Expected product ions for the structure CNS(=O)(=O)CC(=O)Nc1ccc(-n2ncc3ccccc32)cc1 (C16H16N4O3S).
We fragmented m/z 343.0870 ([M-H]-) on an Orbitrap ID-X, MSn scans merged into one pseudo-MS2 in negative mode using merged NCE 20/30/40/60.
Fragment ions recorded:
above 30% of base peak | 63.9623, 78.9858, 92.9889, 108.0124
5-30% | 47.9674, 79.9573, 107.9760, 343.0873
